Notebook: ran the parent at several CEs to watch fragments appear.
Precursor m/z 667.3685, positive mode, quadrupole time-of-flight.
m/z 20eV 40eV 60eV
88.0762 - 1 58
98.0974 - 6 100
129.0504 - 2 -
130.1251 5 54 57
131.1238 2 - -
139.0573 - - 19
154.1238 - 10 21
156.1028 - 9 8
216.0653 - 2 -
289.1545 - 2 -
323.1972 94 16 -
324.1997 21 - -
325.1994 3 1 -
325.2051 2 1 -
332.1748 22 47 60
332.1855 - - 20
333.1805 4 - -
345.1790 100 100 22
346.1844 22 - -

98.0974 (C6H12N+) becomes the base peak at high energy, while 345.1790 (C17H26N2NaO4+) holds that role at low energy.
{"adduct": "[2M+Na]+", "fragments": "345.1790 C17H26N2NaO4+; 154.1238 C9H16NO+; 98.0974 C6H12N+; 88.0762 C4H10NO+", "formula": "C17H26N2O4", "smiles": "COc1cc(CCNC(=O)N2CCC(C)OC(C)C2)ccc1O", "name": "rac-(2R,7S)-N-[2-(4-hydroxy-3-methoxyphenyl)ethyl]-2,7-dimethyl-1,4-oxazepane-4-carboxamide"}
